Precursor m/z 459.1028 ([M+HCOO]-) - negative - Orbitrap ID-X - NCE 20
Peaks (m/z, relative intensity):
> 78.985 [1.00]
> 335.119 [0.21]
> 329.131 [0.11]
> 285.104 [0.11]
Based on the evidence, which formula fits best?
C21H19FN2O4S
Inferred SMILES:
CS(=O)(=O)N(CC(=O)Nc1ccc(Oc2ccccc2)cc1)c1ccccc1F
